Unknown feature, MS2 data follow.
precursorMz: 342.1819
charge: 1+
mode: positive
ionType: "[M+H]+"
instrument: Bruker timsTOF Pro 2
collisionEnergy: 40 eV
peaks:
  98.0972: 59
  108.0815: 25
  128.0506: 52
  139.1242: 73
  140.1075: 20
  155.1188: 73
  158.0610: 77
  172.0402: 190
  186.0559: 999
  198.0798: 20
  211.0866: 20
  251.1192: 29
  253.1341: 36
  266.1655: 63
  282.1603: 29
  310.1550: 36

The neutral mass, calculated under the [M+H]+ assumption, is 342.1819 - 1.0073 = 341.1746 Da.
Within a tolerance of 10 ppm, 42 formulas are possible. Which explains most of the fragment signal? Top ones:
C12H23N9OS 0.0 ppm, 91%
C19H23N3O3 +2.0 ppm, 100%
C9H21F2N9O3 +3.2 ppm, 95%
C14H24ClN7O +4.5 ppm, 85%
C19H23N3O3 is favoured by the fragmentation data (+2.0 ppm; RDBE 10).
Taking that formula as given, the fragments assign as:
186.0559 C11H8NO2+, loss of C8H16N2O
172.0402 C10H6NO2+, loss of C9H18N2O
158.0610 C10H8NO+, loss of C9H16N2O2
155.1188 C8H15N2O+, loss of C11H9NO2
139.1242 C8H15N2+, loss of C11H9NO3
Match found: C19H23N3O3 / COc1c(C(=O)N(C)C2CCCCN(C)C2=O)cnc2ccccc12
